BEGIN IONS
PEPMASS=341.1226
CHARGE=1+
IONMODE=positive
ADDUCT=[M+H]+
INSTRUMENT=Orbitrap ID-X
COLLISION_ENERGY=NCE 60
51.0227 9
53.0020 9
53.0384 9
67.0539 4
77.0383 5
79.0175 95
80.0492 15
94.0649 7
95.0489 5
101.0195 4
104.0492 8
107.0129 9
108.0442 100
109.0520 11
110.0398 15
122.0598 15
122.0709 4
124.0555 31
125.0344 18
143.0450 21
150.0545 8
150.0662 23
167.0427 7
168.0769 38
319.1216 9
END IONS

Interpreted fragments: 150.0662 C7H8N3O+, 150.0545 C8H8NO2+, 122.0598 C7H8NO+, 108.0442 C6H6NO+, 104.0492 C7H6N+, 80.0492 C5H6N+, 79.0175 C5H3O+, 53.0020 C3HO+. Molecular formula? C15H15F3N4O2. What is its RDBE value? 9. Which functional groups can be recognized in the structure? amide, pyridine, pyrazole, trifluoromethyl. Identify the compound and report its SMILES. O=C(CCc1ccc(=O)[nH]c1)N1CCn2nc(C(F)(F)F)cc2C1.
